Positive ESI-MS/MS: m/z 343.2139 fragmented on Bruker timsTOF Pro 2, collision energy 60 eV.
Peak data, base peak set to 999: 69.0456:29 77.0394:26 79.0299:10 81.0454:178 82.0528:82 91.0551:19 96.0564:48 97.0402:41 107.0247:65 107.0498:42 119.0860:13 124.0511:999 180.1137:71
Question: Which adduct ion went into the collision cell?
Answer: [M+H]+
Question: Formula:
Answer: C19H26N4O2
Question: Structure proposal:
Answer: CCCCn1ncc(NC(=O)N2Cc3ccccc3OCC2C)c1C
Question: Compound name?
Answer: N-(1-butyl-5-methyl-1H-pyrazol-4-yl)-3-methyl-2,3,4,5-tetrahydro-1,4-benzoxazepine-4-carboxamide
